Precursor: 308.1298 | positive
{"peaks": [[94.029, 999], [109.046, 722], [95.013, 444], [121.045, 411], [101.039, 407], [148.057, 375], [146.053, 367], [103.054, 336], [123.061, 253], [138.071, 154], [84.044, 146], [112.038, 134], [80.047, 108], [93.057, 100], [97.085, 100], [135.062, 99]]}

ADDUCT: [M+H]+
CANDIDATE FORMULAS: C16H18FNO4 (+1.7 ppm), C10H22N5O2PS (-2.1 ppm), C14H20F3NOS (+2.5 ppm), C16H21NO3S (-5.5 ppm), C9H21N7OS2 (-7.7 ppm); 35 CHNOPSFCl formulas within 10 ppm
FORMULA: C16H18FNO4
FRAGMENTS: 148.057 C9H7FN+, 121.045 C8H6F+, 109.046 C7H6F+, 101.039 C8H5+, 94.029 C5H4NO+
RDBE: 8
NAME: 2-[2-(4-fluorophenyl)-6-methylmorpholine-4-carbonyl]cyclopropane-1-carboxylic acid
SMILES: CC1CN(C(=O)C2CC2C(=O)O)CC(c2ccc(F)cc2)O1
INSTRUMENT: Bruker timsTOF Pro 2
COLLISION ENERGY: 60 eV
CCS: 175.0
